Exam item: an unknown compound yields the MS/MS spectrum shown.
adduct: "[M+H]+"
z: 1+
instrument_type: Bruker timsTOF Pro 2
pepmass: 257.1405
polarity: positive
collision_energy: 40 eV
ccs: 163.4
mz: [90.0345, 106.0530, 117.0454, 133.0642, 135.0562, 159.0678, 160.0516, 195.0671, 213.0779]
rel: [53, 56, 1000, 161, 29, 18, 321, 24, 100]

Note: [M+H]+ assumed; M = 257.1405 - 1.0073 = 256.1332 Da.
My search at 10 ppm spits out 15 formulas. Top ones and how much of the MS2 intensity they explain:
C11H17FN4O2 -1.3 ppm, 17%
C6H18ClFN8 +2.0 ppm, 29%
C14H16N4O +3.2 ppm, 99%
C7H13FN10 +9.2 ppm, 74%
The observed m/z 160.0516 matches C8H6N3O+, which is contained in C14H16N4O and absent from C7H13FN10.
C14H16N4O (+3.2 ppm, RDBE 9) gives the best fit to the product ions.
The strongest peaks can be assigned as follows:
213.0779 C11H9N4O+, loss of C3H8
160.0516 C8H6N3O+, loss of C6H11N
117.0454 C7H5N2+, loss of C7H12N2O
106.0530 C6H6N2+, loss of C8H11N2O
90.0345 C6H4N+, loss of C8H13N3O
Assign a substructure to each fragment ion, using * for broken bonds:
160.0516 *C(=O)Nc1cc2cc[nH]c2cn1
117.0454 *c1cc2cc[nH]c2cn1
Candidate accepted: CCC(C#N)(CC)C(=O)Nc1cc2cc[nH]c2cn1, C14H16N4O.
